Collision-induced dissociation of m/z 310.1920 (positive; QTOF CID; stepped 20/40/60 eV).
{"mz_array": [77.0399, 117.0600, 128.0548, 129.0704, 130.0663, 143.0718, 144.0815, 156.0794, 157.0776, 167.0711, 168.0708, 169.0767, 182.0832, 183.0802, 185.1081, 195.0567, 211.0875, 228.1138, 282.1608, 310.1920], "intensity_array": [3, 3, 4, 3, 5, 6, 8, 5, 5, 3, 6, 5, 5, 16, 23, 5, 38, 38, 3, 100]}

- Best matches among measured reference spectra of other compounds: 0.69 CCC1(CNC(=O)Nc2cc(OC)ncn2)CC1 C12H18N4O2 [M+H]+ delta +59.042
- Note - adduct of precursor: [M+H]+
- Monoisotopic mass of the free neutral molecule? 309.1841
- Formulas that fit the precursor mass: C11H25ClFN7 (+1.0 ppm), C19H23N3O (+2.0 ppm), C13H25F2N3O3 (-5.4 ppm), C12H20FN9 (+7.0 ppm), C13H28ClN3O3 (+9.1 ppm); 16 CHNOPSFCl formulas within 10 ppm
- Deduce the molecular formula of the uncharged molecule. C19H23N3O
- Fragment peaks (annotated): 228.1138 C13H14N3O+, 211.0875 C13H11N2O+, 185.1081 C12H13N2+
- Which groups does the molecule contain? amide, benzene ring, pyrazole
- Write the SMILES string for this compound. n1cc(C(=O)NC2CCCCC2)c(C2CC2)n1-c1ccccc1
- Name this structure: N-cyclohexyl-5-cyclopropyl-1-phenyl-1H-pyrazole-4-carboxamide
